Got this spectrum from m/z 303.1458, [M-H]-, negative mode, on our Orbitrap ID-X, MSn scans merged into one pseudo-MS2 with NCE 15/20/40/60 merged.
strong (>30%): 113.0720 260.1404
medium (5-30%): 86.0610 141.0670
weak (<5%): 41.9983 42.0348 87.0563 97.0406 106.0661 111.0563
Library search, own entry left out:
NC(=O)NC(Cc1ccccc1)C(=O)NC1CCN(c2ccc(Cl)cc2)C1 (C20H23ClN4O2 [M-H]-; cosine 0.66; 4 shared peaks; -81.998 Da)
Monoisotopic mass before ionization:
304.1535
Formulas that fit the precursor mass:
C15H28O2S2 (0.0 ppm), C15H20N4O3 (-1.5 ppm), C10H20F4N4O2 (+2.8 ppm); 12 CHNOPSFCl formulas within 5 ppm
Formula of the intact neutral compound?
C15H20N4O3
Assigned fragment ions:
260.1404 C14H18N3O2-; 141.0670 C6H9N2O2-; 113.0720 C5H9N2O-
Assigned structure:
Cc1ccc(N2CCC(NC(=O)C(C)NC(N)=O)C2=O)cc1
